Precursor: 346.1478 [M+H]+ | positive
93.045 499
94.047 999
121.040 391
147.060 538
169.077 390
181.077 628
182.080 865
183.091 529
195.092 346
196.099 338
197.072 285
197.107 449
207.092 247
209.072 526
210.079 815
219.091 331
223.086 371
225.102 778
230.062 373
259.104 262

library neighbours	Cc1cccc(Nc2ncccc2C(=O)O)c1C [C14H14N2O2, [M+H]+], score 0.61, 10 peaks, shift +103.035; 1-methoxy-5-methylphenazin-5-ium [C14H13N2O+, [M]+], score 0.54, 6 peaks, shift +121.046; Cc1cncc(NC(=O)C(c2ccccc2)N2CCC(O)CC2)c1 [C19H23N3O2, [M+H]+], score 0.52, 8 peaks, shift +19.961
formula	C17H17F2N5O
smiles	CN(C(=O)c1ccn2nnnc2c1)C(CCc1ccccc1)C(F)F
name	N-(1,1-difluoro-4-phenylbutan-2-yl)-N-methyl-[1,2,3,4]tetrazolo[1,5-a]pyridine-7-carboxamide
instrument	Bruker timsTOF Pro 2
collision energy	40 eV
ccs	172.5
